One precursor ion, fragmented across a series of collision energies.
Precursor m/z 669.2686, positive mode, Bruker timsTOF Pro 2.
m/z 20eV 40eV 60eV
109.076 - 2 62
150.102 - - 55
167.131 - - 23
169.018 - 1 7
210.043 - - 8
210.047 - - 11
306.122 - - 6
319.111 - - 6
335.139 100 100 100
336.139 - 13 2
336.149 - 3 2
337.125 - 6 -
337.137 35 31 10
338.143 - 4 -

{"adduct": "[2M+H]+", "formula": "C15H19ClN6O", "smiles": "Cn1cncc1C1CN(C(=O)c2[nH]nc(C3CC3)c2Cl)CC1N"}
